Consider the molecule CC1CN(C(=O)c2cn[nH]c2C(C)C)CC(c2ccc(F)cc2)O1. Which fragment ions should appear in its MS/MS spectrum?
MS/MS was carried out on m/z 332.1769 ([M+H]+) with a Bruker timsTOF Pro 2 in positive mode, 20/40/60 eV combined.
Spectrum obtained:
81.0453=3
92.0498=3 C6H6N+
109.0409=8
109.0764=4 C6H9N2+
119.0606=7 C7H7N2+
121.0408=4
122.0476=6 C6H6N2O+
123.0596=3 C8H8F+
137.0712=100 C7H9N2O+
178.1029=6 C11H13FN+
189.0826=4
196.1134=11 C11H15FNO+
231.1294=9
332.1771=16 C18H23FN3O2+
